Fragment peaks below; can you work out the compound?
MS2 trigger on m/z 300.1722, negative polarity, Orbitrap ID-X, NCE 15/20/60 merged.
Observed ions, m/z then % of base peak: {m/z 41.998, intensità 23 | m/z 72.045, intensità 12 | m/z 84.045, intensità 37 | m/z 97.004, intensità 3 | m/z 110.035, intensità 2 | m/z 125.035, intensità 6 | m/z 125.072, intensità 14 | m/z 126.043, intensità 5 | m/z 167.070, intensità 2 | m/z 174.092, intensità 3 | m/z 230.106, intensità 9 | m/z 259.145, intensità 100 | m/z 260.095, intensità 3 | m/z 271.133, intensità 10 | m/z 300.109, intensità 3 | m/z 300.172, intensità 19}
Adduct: [M-H]-
Neutral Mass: 301.1790
Precursor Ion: C17H22N3O2-
Fragments: 271.133 C15H17N3O2-; 125.072 C6H9N2O-; 84.045 C4H6NO-; 72.045 C3H6NO-; 41.998 CNO-
Diagnostic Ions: 41.998 = cyanate
Formula: C17H23N3O2
Rdbe: 8
Groups: urea; benzene ring
Smiles: CCc1onc(C)c1NC(=O)NC(C)c1cc(C)cc(C)c1
